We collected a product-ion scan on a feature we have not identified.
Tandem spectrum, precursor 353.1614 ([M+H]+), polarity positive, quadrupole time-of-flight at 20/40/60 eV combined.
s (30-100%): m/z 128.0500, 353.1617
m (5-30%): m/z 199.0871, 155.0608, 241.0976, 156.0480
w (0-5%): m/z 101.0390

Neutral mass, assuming [M+H]+: 353.1614 - 1.0073 = 352.1541 Da.
Filtering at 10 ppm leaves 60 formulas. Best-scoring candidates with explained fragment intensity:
C12H20N10OS -0.3 ppm, 95%
C16H21FN4O4 -1.6 ppm, 91%
C19H20N4O3 +1.7 ppm, 96%
C14H21ClN8O +4.1 ppm, 96%
C12H17FN10O2 +6.0 ppm, 96%
Candidate C19H20N4O3 preferred (+1.7 ppm, RDBE 12); candidates such as C14H21ClN8O achieve the same coverage only with more heteroatom kinds.
Candidate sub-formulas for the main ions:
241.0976 C14H13N2O2+, loss of C5H8N2O
199.0871 C12H11N2O+, loss of C7H10N2O2
155.0608 C10H7N2+, loss of C9H14N2O3
128.0500 C9H6N+, loss of C10H15N3O3
Fragments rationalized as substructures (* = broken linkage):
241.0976 *C1CN(C(=O)c2nccc3ccccc23)CCO1
128.0500 *c1nccc2ccccc12
Here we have 1-{2-[5-(propan-2-yl)-1,3,4-oxadiazol-2-yl]morpholine-4-carbonyl}isoquinoline, C19H20N4O3, whose SMILES is O=C(c1nccc2ccccc12)N1CCOC(c2nnc(C(C)C)o2)C1.
